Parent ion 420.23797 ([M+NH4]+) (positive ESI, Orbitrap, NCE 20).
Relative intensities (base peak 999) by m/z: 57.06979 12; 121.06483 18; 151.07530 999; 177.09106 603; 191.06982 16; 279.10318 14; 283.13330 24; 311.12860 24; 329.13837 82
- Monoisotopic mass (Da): 402.2042
- Precursor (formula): C23H34NO6+
- Loss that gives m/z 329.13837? C4H13NO
- Identify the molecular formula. C23H30O6
- Double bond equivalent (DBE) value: 9
- List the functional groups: ester; alcohol; methoxy; benzene ring
- SMILES: COc1ccc(CCC(O)c2cccc(OCC(=O)OC(C)(C)C)c2)cc1OC
